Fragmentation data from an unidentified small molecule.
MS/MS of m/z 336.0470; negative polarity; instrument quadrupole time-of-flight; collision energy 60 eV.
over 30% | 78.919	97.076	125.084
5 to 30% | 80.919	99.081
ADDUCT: [M-H]-
NEUTRAL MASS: 337.0538
FRAGMENTS: 125.084 C5H9N4-; 78.919 Br-
FORMULA: C13H16BrN5O
RDBE: 8
GROUPS: amide, benzene ring, aryl bromide
SMILES: CC(C)(C)c1nnnn1CC(=O)Nc1ccc(Br)cc1
